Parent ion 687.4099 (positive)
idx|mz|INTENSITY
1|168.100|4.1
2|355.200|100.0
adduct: [2M+Na]+
formula: C19H28N2O3
smiles: CC(O)CC1COCCN1C(=O)NCC1(Cc2ccccc2)CC1
instrument: Bruker timsTOF Pro 2
collision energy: 20/40/60 eV combined
ccs: 260.9
